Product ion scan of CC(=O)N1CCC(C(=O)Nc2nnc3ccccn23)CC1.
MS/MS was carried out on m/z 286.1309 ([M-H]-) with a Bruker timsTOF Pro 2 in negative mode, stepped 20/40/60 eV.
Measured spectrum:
286.1310 100 C14H16N5O2-
133.0519 34 C6H5N4-
118.0413 34 C6H4N3-
244.1204 20 C12H14N5O-
194.0936 13
152.0826 7
CCS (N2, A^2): 171.3
